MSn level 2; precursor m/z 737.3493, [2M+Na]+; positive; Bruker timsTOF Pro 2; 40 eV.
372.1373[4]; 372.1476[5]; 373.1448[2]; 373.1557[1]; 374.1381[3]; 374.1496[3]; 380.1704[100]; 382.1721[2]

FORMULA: C18H23N5O3
